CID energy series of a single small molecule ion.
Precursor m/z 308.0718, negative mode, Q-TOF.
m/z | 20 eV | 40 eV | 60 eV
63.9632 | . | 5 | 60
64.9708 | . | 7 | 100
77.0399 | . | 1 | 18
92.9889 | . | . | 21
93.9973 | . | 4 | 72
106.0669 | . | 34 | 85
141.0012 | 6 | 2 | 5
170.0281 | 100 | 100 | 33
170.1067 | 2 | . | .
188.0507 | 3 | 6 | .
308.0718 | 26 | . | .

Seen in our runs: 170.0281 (C7H8NO2S-) tops the low-energy scan, 64.9708 (HO2S-) tops the high-energy scan.
1. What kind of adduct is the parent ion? [M-H]-
2. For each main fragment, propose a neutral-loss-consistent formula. 170.0281 C7H8NO2S-, 93.9973 CH4NO2S-, 92.9889 CH3NO2S-, 77.0399 C6H5-, 64.9708 HO2S-, 63.9632 O2S-
3. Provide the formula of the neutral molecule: C13H15N3O4S
4. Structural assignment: CN(Cc1cnn(C)c1)S(=O)(=O)c1cccc(C(=O)O)c1
5. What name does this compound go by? 3-{methyl[(1-methyl-1H-pyrazol-4-yl)methyl]sulfamoyl}benzoic acid
